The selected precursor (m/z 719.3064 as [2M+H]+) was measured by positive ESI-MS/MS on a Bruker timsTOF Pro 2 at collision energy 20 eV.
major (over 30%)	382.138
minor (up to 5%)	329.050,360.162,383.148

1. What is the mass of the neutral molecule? 359.1481
2. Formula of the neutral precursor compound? C18H21N3O5
3. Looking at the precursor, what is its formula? C36H43N6O10+
